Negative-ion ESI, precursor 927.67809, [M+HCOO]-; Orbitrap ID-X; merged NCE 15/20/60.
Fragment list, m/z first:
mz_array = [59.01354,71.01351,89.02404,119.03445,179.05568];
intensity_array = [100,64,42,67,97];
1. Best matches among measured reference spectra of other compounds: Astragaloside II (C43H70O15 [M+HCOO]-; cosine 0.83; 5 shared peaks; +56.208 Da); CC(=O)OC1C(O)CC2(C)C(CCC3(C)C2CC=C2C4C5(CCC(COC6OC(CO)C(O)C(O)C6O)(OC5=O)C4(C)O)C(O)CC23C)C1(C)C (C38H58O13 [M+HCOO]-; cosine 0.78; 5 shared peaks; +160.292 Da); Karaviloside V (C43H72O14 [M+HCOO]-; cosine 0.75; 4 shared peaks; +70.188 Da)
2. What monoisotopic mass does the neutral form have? 882.6796
3. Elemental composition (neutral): C51H94O11
4. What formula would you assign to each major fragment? 179.05568 C6H11O6-, 119.03445 C4H7O4-, 59.01354 C2H3O2-
5. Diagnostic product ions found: 59.01354 = acetate or sugar cross-ring ion
6. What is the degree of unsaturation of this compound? 5
7. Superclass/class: Prenol lipids / Polyterpenoids
8. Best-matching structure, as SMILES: CC(C)=CCCC(C)(O)CCCC(C)(O)CCCC(C)(O)CCCC(C)(O)CCCC(C)(O)CCCC(C)=CCCC(C)=CCCC(C)=CCOC1OC(CO)C(O)C(O)C1O
